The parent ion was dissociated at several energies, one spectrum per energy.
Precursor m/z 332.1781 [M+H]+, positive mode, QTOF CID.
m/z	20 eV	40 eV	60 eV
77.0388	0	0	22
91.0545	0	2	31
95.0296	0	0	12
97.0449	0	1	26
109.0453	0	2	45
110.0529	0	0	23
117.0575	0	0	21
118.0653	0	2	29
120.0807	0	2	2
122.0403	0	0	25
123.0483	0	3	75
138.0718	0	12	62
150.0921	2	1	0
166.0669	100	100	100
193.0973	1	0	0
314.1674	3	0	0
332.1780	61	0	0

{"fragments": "166.0669 C9H9FNO+; 138.0718 C8H9FN+; 123.0483 C7H6FN+; 122.0403 C7H5FN+; 118.0653 C8H8N+; 117.0575 C8H7N+; 109.0453 C7H6F+; 97.0449 C6H6F+", "formula": "C18H22FN3O2", "smiles": "COc1c(C)cnc(CNC(=O)c2ccc(N(C)C)c(F)c2)c1C"}
